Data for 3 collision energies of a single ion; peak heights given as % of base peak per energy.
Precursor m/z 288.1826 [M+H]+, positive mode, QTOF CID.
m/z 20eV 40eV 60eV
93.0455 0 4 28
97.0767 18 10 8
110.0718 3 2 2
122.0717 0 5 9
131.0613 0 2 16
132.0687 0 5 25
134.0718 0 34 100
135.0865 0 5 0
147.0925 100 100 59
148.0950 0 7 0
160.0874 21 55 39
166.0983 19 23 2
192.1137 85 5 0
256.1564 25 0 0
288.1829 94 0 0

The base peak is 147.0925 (C9H11N2+) when the collision energy is low and 134.0718 (C7H8N3+) when it is high.
What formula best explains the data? C15H21N5O
Which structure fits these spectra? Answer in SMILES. COC1CC(c2nc(C)c(C)[nH]2)N(c2nccc(C)n2)C1
